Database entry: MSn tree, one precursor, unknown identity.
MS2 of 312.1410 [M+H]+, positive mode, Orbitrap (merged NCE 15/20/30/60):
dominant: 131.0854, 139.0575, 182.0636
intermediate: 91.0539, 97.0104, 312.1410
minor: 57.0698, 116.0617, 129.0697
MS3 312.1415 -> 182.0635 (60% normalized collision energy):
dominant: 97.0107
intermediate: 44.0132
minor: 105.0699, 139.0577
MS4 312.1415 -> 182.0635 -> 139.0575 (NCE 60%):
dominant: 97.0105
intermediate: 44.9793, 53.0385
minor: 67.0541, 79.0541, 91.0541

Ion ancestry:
C19H22NOS+ -(C10H10)-> C9H12NOS+ -(CHNO)-> C8H11S+
Formula	C19H21NOS
Smiles	O=C(NC1CCCc2ccccc21)c1csc2c1CCCC2
